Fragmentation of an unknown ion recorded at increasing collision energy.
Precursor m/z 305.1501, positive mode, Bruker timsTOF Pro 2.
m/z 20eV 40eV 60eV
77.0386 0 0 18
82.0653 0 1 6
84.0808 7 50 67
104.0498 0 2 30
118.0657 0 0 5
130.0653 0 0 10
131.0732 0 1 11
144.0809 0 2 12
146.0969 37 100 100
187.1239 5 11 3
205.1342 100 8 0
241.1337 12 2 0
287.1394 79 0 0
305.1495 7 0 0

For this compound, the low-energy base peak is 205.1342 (C12H17N2O+) and the high-energy base peak is 146.0969 (C10H12N+).
- PRECURSOR_TYPE: [M+H]+
- State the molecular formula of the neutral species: C16H20N2O4
- Structural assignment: c1cccc(N2CCCC(N(C)C(=O)CCC(=O)O)C2=O)c1
